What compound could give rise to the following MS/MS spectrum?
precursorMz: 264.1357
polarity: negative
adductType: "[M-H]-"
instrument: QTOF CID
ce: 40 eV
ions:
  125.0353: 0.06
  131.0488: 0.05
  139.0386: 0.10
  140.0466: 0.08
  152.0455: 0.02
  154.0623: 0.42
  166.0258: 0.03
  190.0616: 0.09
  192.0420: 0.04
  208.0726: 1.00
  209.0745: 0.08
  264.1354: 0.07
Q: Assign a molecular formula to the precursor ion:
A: C13H18N3O3-
Q: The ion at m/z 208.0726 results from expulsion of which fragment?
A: C4H8
Q: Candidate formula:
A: C13H19N3O3
Q: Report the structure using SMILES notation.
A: C(=O)(Nc1cc(C(=O)OC)nn1C)C1CC(C)(C)C1
